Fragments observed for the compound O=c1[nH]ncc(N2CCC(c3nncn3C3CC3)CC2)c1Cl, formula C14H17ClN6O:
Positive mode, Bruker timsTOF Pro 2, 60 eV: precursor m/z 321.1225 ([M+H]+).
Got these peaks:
**TALL** 96.0559 [C4H6N3+], 146.0633, 174.0662 [C9H8N3O+], 176.0825 [C9H10N3O+]
**MEDIUM** 77.0385, 80.0496 [C5H6N+], 95.0241 [C4H3N2O+], 118.0657, 119.0716, 120.0444, 122.0354 [C5H4N3O+], 131.0603 [C8H7N2+], 147.0669 [C7H7N4+], 148.0512 [C7H6N3O+], 155.9963 [C5H3ClN3O+], 210.0433 [C9H9ClN3O+]
CCS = 172.3
